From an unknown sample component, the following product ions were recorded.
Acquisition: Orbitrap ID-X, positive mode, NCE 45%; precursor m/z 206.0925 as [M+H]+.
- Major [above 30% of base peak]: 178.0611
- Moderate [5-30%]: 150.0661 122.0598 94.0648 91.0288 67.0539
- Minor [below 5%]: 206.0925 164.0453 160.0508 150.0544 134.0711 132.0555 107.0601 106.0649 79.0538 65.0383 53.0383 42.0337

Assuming [M+H]+, subtracting the adduct gives 206.0925 - 1.0073 = 205.0852 Da for the neutral.
Entry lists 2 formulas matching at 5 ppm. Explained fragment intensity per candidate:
C10H11N3O2 +0.5 ppm, 100%
C5H12ClN7 +4.6 ppm, 24%
Flag: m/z 134.0711 has no C5H12ClN7-derived formula; C10H11N3O2 gives C7H8N3+.
Fragment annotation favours C10H11N3O2, with a +0.5 ppm error and RDBE of 7.
Interpreting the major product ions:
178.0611 C8H8N3O2+, loss of ethylene (C2H4)
150.0661 C7H8N3O+, loss of C3H4O
134.0711 C7H8N3+, loss of C3H4O2
Fragment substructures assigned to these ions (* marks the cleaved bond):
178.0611 *n1ncc2c(C(=O)O)cc(C)nc21
134.0711 *c1cc(C)nc2c1cnn2*
The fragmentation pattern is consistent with CCn1ncc2c(C(=O)O)cc(C)nc21, formula C10H11N3O2.
